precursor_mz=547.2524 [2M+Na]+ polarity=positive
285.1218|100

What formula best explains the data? C14H18N2O3. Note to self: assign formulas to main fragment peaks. 285.1218 C14H18N2NaO3+. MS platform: Bruker timsTOF Pro 2. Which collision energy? 40 eV. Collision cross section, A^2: 225.4.
